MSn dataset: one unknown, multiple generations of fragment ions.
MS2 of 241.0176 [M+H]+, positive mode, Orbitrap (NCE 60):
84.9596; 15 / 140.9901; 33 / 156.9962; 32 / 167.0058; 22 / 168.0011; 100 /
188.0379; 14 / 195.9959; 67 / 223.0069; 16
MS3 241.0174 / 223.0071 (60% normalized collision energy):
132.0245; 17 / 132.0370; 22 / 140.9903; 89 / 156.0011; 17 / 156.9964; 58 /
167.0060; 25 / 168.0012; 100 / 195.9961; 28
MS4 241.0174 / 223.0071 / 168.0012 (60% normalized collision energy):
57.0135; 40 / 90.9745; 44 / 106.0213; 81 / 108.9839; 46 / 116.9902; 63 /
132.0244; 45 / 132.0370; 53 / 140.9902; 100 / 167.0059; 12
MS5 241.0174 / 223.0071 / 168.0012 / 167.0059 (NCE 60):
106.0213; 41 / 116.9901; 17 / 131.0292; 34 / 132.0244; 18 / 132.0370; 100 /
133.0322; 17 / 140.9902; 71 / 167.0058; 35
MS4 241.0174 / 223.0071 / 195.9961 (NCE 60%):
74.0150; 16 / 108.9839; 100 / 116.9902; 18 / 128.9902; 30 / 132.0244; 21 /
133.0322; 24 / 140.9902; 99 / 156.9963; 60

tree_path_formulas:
C10H7ClFN2O2+, minus H2O gives C10H5ClFN2O+, minus C2HNO gives C8H4ClFN+
C10H7ClFN2O2+, minus H2O gives C10H5ClFN2O+, minus CHN gives C9H4ClFNO+
Formula	C10H6ClFN2O2
Smiles	c1c(-c2[nH]ncc2C(=O)O)ccc(F)c1Cl
